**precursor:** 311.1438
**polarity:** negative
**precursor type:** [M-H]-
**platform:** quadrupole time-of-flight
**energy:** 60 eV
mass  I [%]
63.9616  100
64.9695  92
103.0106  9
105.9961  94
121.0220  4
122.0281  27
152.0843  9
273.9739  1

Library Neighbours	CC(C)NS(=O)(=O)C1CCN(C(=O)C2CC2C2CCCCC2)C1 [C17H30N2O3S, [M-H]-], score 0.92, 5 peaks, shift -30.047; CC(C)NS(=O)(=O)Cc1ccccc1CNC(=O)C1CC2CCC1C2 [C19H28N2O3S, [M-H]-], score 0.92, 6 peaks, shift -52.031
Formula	C15H24N2O3S
Precursor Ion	C15H23N2O3S-
Fragments	122.0281 C3H8NO2S-, 105.9961 C2H4NO2S-, 103.0106 C3H5NOS-, 64.9695 HO2S-, 63.9616 O2S-
Groups	amide, sulfonamide, benzene ring
Smiles	CC(C)NS(=O)(=O)Cc1ccccc1CNC(=O)C(C)C
